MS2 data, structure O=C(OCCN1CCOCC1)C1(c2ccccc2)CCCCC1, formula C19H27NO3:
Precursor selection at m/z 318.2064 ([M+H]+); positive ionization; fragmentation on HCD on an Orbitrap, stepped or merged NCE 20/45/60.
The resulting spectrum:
peaks = [(70.065, 6, "C4H8N+"), (81.070, 17, "C6H9+"), (91.054, 100, "C7H7+"), (114.091, 35, "C6H12NO+"), (149.060, 8, "C9H9O2+"), (159.117, 45, "C12H15+"), (231.139, 7, "C15H19O2+"), (318.207, 37, "C19H28NO3+")]
